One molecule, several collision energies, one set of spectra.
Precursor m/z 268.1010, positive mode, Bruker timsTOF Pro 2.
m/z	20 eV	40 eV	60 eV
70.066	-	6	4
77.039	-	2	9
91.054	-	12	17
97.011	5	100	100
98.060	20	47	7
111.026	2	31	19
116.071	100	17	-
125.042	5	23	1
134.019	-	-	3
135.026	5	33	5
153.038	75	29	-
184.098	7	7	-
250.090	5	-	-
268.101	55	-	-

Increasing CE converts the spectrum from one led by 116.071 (C5H10NO2+) to one led by 97.011 (C5H5S+).
{"adduct": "[M+H]+", "fragments": "153.038 C8H9OS+; 135.026 C8H7S+; 125.042 C7H9S+; 116.071 C5H10NO2+; 111.026 C6H7S+; 98.060 C5H8NO+; 97.011 C5H5S+", "formula": "C13H17NO3S", "smiles": "O=C(O)C1CCN(C(=O)CCCc2cccs2)C1"}
